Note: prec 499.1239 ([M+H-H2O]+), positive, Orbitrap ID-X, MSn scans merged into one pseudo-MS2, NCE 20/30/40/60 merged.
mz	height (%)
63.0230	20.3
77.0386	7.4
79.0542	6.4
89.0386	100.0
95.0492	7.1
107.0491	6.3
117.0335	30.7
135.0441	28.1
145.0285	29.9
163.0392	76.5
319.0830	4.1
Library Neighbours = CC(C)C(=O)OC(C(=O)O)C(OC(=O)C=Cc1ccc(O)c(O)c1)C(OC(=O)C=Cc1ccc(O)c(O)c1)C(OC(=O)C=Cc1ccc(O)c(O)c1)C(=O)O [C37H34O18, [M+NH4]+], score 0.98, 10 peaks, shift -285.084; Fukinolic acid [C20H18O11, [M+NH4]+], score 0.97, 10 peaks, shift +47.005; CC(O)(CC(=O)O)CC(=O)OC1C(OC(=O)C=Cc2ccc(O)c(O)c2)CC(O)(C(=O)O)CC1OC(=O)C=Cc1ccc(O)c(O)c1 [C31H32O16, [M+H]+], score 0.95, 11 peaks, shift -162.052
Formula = C25H24O12
Fragments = 163.0392 C9H7O3+, 145.0285 C9H5O2+, 135.0441 C8H7O2+, 117.0335 C8H5O+, 89.0386 C7H5+
Class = Alcohols and polyols
Np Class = Shikimates and Phenylpropanoids / Phenylpropanoids (C6-C3) / Cinnamic acids and derivatives
Name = Dicaffeoylquinic acid
Smiles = O=C(C=Cc1ccc(O)c(O)c1)OC1CC(O)(C(=O)O)CC(OC(=O)C=Cc2ccc(O)c(O)c2)C1O
Reported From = Ipomoea batatas, Solidago canadensis, Pyrus communis, among others
